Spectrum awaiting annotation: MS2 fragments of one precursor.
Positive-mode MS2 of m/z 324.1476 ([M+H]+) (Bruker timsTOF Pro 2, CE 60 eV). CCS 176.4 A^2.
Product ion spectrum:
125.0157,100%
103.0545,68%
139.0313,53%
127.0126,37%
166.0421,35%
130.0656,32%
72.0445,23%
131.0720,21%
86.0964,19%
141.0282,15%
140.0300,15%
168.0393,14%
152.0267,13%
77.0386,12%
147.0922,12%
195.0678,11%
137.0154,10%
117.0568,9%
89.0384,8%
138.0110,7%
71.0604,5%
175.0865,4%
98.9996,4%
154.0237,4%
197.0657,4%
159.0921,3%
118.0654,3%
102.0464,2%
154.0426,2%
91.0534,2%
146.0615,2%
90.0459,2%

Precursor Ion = C16H23ClN3O2+
Fragments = 166.0421 C9H9ClN+; 152.0267 C8H7ClN+; 131.0720 C9H9N+; 130.0656 C9H8N+; 125.0157 C7H6Cl+; 86.0964 C5H12N+; 77.0386 C6H5+; 72.0445 C3H6NO+
Formula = C16H22ClN3O2
Groups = amide, lactam, tertiary amine, benzene ring, piperazine, aryl chloride
Smiles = c1(Cl)ccccc1C1C(=O)NCCN1CC(=O)NCC(C)C
